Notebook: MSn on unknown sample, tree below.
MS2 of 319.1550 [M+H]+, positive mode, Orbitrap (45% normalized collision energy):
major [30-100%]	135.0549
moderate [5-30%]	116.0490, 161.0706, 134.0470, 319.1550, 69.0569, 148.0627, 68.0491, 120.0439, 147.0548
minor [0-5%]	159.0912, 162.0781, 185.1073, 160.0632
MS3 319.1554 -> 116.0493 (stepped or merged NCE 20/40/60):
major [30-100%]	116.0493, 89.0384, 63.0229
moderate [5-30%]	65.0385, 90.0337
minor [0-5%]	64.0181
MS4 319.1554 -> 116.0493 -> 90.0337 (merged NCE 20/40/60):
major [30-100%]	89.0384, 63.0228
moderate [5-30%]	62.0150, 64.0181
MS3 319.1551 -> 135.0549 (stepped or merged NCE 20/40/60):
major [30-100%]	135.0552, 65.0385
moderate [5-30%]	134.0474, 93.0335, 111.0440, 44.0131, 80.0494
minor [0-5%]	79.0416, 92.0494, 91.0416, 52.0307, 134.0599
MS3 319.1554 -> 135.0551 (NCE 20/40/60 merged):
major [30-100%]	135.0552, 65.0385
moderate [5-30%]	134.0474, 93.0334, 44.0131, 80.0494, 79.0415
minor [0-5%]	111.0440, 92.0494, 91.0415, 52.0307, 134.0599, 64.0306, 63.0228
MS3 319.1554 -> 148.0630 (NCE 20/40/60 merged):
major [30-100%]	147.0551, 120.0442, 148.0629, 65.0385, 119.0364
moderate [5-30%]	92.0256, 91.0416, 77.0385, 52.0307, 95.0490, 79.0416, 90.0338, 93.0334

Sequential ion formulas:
C19H19N4O+ -(C11H13N3O)-> C8H6N+ -(C2H2)-> C6H4N+
C19H19N4O+ -(C12H12N2)-> C7H7N2O+
C19H19N4O+ -(C12H12N2)-> C7H7N2O+
C19H19N4O+ -(C11H11N2)-> C8H8N2O+
Question: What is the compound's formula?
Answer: C19H18N4O
Question: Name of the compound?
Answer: 3-{[4-(1,3-benzoxazol-2-yl)piperazin-1-yl]methyl}benzonitrile
Question: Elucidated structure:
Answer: N#Cc1cccc(CN2CCN(c3nc4ccccc4o3)CC2)c1
